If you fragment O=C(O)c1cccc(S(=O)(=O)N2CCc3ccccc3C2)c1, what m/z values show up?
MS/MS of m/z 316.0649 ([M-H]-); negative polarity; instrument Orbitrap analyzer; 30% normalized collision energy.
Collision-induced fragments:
peak_mz = [196.043, 141.002, 64.970, 63.962, 272.074]
rel = [100, 6, 4, 3, 3]
